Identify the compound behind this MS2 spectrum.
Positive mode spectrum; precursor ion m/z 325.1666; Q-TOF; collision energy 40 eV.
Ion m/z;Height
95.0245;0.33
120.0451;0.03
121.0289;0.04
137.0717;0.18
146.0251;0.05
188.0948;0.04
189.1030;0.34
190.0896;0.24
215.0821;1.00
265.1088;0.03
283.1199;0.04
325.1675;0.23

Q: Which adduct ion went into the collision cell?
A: [M+H]+
Q: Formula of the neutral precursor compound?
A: C18H20N4O2
Q: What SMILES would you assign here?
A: Cc1oc(-c2ccc(NC(=O)c3ccn(C(C)C)n3)cc2)nc1C
